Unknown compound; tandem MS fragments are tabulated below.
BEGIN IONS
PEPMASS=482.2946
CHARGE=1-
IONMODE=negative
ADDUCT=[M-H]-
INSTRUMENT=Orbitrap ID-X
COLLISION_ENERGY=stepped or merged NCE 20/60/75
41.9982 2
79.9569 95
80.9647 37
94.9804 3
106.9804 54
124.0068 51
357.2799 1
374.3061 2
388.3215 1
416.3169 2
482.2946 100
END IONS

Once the [M-H]- adduct is accounted for, M = 482.2946 + 1.0073 = 483.3019 Da.
formula_candidates=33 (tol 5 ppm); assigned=C26H45NO5S; error=+0.1 ppm; rdbe=5
Annotated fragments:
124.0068 C2H6NO3S-, loss of C24H38O2; taurine
106.9804 C2H3O3S-, loss of C24H41NO2
94.9804 CH3O3S-, loss of C25H41NO2
80.9647 HO3S-, loss of C26H43NO2
79.9569 O3S-, loss of C26H44NO2; SO3 radical anion
Annotation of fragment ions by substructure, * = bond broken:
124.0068 *NCCS(=O)(=O)O
106.9804 *CCS(=O)(=O)O
94.9804 *CS(=O)(=O)O
80.9647 *S(=O)(=O)O
State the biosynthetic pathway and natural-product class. Terpenoids > Steroids > Cholane steroids
Associated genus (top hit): Homo
The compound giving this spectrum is Taurolithocholic acid, C26H45NO5S, SMILES CC(CCC(=O)NCCS(=O)(=O)O)C1CCC2C3CCC4CC(O)CCC4(C)C3CCC12C.
A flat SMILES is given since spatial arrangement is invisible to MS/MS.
